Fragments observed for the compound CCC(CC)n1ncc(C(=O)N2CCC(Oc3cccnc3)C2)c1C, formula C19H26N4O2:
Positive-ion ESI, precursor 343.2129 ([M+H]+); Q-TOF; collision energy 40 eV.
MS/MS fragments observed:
+ (up to 5%)	70.066,248.176
++ (5 to 30%)	178.098,179.118
+++ (over 30%)	96.045,109.040
